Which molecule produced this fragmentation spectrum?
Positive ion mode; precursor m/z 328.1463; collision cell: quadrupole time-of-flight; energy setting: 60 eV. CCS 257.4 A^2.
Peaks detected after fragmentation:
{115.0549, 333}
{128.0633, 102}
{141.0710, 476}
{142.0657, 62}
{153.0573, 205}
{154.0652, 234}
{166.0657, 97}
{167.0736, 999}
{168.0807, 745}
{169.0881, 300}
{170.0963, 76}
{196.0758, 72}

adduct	[M+H]+
formula	C18H18FN3O2
smiles	Cc1cccc(-c2cncc(C(=O)N3CC(F)CC3C(N)=O)c2)c1
